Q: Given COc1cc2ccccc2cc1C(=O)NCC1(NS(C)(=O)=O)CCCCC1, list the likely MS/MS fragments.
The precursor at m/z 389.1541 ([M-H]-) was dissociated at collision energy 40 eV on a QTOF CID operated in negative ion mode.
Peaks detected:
{"peaks": [[78.974, 16, "HNO2S-"], [93.997, 100, "CH4NO2S-"], [127.056, 29, "C10H7-"], [157.066, 4, "C11H9O-"], [200.071, 2, "C12H10NO2-"], [311.178, 8, "C19H23N2O2-"], [389.154, 5, "C20H25N2O4S-"]]}
